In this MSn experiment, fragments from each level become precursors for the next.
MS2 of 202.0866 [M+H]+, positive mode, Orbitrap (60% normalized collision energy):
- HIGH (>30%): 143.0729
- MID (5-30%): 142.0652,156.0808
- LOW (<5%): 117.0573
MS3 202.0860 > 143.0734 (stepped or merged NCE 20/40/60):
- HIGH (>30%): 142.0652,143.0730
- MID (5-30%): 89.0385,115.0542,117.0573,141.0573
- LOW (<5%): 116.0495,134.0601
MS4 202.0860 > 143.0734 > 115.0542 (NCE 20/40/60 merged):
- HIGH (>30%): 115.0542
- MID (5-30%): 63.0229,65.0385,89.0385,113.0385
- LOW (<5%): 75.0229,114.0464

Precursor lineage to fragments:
C12H12NO2+ -(C2H3O2)-> C10H9N+ -(CH2N)-> C9H7+
formula: C12H11NO2
smiles: O=C(O)CCc1ccc2cccnc2c1
name: 3-(quinolin-7-yl)propanoic acid
